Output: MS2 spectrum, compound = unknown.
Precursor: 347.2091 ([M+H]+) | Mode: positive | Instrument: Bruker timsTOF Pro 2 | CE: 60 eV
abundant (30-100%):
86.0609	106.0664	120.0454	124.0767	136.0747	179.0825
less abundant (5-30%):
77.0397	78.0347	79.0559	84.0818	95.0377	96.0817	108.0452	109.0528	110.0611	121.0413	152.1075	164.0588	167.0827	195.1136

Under [M+H]+, neutral M equals 347.2091 - 1.0073 = 346.2018 Da.
Candidates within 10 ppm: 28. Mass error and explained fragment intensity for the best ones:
C11H26N10OS +1.9 ppm, 94%
C18H26N4O3 +3.8 ppm, 100%
C13H24F2N8O -6.6 ppm, 94%
C15H28ClFN6 -8.6 ppm, 100%
Coverage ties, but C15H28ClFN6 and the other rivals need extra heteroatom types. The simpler C18H26N4O3 is right (+3.8 ppm; RDBE 8).
Assigned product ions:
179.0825 C9H11N2O2+, loss of C9H16N2O
164.0588 C8H8N2O2+, loss of C10H19N2O
124.0767 C7H10NO+, loss of C11H17N3O2
120.0454 C7H6NO+, loss of C11H21N3O2
106.0664 C7H8N+, loss of C11H19N3O3
96.0817 C6H10N+, loss of C12H17N3O3
86.0609 C4H8NO+, loss of C14H19N3O2
Give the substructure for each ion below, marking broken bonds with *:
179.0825 *C(=O)NC(C)c1ccncc1OC
106.0664 *c1cnccc1C(*)C
86.0609 *N1CCCC1=O
The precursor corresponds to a C18H26N4O3 species with structure COc1cnccc1C(C)NC(=O)N1CCC(N2CCCC2=O)CC1.
Caveat: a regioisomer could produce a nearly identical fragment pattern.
